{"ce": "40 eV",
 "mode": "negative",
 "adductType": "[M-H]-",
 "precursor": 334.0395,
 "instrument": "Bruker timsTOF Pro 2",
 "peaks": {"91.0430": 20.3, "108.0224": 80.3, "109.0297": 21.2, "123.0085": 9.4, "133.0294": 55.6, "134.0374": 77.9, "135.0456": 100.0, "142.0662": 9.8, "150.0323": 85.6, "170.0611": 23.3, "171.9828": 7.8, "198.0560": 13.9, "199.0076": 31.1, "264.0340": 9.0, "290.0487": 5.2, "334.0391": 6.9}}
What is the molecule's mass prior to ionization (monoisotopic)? 335.0464. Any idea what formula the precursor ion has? C15H12NO6S-. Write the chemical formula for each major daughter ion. 264.0340 C12H10NO4S-, 199.0076 C8H7O4S-, 135.0456 C8H7O2-, 134.0374 C8H6O2-, 133.0294 C8H5O2-, 109.0297 C6H5O2-, 108.0224 C6H4O2-, 91.0430 C6H5N-. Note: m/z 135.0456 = C8H7O2-. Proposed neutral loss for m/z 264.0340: C3H2O2. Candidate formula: C15H13NO6S. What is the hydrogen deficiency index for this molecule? 10. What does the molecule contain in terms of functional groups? carboxylic acid, aniline nitrogen, sulfonamide, benzene ring. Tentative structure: O=C(O)c1cccc(NS(=O)(=O)c2cccc3c2OCCO3)c1. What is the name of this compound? 3-(2,3-dihydro-1,4-benzodioxine-5-sulfonamido)benzoic acid.
